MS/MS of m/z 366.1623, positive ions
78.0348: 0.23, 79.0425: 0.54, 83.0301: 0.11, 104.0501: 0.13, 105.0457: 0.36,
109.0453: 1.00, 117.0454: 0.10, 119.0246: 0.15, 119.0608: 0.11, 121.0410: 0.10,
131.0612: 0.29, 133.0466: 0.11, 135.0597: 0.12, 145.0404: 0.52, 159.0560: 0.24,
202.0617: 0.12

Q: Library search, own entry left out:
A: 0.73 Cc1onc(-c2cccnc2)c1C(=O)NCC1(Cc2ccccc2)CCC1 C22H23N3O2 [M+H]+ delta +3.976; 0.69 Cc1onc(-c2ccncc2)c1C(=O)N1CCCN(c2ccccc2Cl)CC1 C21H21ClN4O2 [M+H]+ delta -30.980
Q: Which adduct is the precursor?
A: [M+H]+
Q: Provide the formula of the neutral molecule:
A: C21H20FN3O2
Q: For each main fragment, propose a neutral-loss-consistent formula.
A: 202.0617 C10H8N3O2+; 135.0597 C9H8F+; 133.0466 C9H6F+; 119.0608 C7H7N2+; 109.0453 C7H6F+
Q: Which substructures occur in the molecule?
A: amide, benzene ring, pyridine, aryl fluoride
Q: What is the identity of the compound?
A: N-({1-[(4-fluorophenyl)methyl]cyclopropyl}methyl)-5-methyl-3-(pyridin-3-yl)-1,2-oxazole-4-carboxamide
Q: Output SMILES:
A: Cc1onc(-c2cccnc2)c1C(=O)NCC1(Cc2ccc(F)cc2)CC1
Q: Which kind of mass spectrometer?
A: Bruker timsTOF Pro 2
Q: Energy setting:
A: 60 eV
Q: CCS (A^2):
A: 181.3
